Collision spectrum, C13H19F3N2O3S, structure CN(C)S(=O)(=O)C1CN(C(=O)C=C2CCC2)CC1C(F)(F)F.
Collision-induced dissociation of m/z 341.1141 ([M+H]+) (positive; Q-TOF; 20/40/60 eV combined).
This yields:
67.018 15 C4H3O+
95.050 100
138.053 3 C5H7F3N+
202.015 2 C5H7F3NO2S+
247.072 10 C7H14F3N2O2S+
341.114 12 C13H20F3N2O3S+
Ion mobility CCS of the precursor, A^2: 170.9
